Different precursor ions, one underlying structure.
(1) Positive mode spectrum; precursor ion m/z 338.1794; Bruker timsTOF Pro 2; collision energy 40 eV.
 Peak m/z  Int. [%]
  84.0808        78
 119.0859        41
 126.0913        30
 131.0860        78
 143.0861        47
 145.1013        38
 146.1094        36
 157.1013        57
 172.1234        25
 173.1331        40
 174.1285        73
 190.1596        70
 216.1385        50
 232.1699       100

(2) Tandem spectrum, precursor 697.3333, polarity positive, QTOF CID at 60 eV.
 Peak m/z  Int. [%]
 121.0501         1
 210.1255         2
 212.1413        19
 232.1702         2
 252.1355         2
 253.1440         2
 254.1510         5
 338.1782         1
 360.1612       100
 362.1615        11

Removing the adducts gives 337.1721 from 338.1794 as [M+H]+; 337.1720 from 697.3333 as [2M+Na]+.
1. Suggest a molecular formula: C18H27NO3S
2. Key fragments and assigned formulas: from the [2M+Na]+ precursor, 360.1612 C18H27NNaO3S+, 254.1510 C15H21NNaO+, 212.1413 C13H19NNa+
3. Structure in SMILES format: c1cc(C)cc(C2CCN(C(=O)CS(=O)(=O)C(C)C)CC2)c1C
